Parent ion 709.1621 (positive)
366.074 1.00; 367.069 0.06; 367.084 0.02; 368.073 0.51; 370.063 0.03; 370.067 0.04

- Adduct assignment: [2M+Na]+
- Candidate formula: C15H19Cl2N3O2
- Which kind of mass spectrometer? Bruker timsTOF Pro 2
- CE: 20 eV
- Collision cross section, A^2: 239.4
